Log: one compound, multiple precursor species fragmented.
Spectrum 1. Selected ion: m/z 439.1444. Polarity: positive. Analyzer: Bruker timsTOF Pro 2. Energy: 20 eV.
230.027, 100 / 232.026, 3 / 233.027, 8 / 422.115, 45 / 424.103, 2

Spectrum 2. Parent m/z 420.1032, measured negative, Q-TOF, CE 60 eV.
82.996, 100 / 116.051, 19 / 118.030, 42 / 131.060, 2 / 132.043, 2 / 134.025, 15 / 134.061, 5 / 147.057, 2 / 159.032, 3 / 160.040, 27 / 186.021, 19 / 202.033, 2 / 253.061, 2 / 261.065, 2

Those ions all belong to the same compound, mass 421.1106 from 439.1444 as [M+NH4]+, 421.1105 from 420.1032 as [M-H]-.
- Empirical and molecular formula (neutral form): C22H19N3O4S
- Peak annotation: from the [M-H]- precursor, 186.021 C10H4NO3-; 160.040 C9H6NO2-; 118.030 C7H4NO-; 116.051 C8H6N-; 82.996 C4H3S-
- Structure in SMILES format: CNC(=O)C1CN(C(=O)c2cccc(NC(=O)c3cccs3)c2)c2ccccc2O1
